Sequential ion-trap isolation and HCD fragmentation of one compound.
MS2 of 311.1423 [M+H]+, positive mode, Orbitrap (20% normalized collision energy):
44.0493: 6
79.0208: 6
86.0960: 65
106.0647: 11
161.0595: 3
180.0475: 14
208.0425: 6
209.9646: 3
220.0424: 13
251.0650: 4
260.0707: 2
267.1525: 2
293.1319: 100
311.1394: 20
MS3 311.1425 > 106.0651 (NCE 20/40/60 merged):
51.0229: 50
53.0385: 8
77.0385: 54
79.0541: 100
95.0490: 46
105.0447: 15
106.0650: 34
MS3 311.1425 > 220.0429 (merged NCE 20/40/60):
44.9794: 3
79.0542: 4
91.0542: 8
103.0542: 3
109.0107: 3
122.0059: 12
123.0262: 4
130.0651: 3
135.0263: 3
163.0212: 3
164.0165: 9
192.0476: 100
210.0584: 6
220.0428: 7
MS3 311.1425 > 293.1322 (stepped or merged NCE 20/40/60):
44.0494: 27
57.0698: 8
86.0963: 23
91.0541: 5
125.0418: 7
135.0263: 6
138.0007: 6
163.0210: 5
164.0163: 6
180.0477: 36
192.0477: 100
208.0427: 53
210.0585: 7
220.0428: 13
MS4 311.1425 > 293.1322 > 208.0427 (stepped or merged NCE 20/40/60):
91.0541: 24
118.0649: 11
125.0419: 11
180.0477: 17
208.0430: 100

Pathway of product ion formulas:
C15H23N2O3S+ -(C4H13NO)-> C11H10NO2S+
C15H23N2O3S+ -(H2O)-> C15H21N2O2S+ -(C5H11N)-> C10H10NO2S+
Question: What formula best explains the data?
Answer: C15H22N2O3S
Question: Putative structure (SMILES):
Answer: c1(C(=O)O)c(NC(=O)CNCCCC)sc2c1CCCC2
